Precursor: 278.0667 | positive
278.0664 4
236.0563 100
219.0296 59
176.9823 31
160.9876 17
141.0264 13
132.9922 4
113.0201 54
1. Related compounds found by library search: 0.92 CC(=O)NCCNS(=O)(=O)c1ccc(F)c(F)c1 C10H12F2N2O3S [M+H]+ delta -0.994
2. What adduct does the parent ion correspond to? [M+H]+
3. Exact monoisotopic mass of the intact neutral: 277.0584
4. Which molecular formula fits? C11H13F2NO3S
5. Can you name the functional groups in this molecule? amide, sulfone, benzene ring, aryl fluoride
6. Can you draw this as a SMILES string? CC(=O)NCCCS(=O)(=O)c1ccc(F)c(F)c1
7. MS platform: Bruker timsTOF Pro 2
8. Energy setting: 20/40/60 eV combined
9. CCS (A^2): 156.7
